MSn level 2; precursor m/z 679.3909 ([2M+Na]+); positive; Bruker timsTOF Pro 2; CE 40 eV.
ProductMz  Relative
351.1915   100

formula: C17H24N6O
fragments: 351.1915 C17H24N6NaO+
